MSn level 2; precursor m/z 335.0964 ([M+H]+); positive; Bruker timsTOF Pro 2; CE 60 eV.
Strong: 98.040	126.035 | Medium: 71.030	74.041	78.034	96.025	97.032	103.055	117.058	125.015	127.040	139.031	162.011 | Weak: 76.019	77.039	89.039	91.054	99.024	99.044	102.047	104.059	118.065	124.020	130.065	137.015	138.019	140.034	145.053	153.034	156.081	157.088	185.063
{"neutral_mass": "334.0884", "precursor_ion": "C17H17ClFN2O2+", "fragments": "126.035 C6H5FNO+, 125.015 C7H6Cl+, 103.055 C8H7+, 98.040 C5H5FN+, 96.025 C5H3FN+", "diagnostic_ions": "125.015 = chlorobenzyl", "formula": "C17H16ClFN2O2", "rdbe": "10", "groups": "amide, benzene ring, pyridine, morpholine, aryl fluoride, aryl chloride", "smiles": "Fc1cncc(C(=O)N2CC(c3ccccc3Cl)OCC2C)c1"}
